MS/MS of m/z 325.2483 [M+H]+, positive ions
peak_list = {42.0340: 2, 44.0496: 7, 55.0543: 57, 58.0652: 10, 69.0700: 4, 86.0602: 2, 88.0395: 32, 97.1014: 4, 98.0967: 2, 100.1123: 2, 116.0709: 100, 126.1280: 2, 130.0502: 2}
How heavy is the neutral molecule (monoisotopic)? 324.2413. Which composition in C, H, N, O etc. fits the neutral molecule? C18H32N2O3. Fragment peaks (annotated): 116.0709 C5H10NO2+; 88.0395 C3H6NO2+; 58.0652 C3H8N+; 55.0543 C4H7+; 44.0496 C2H6N+. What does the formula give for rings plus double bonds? 4. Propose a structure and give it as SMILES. CC(C)CC1C(=O)NCCCN1C(=O)COC1CCC(C)CC1. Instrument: Orbitrap ID-X. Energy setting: 60% (normalized).
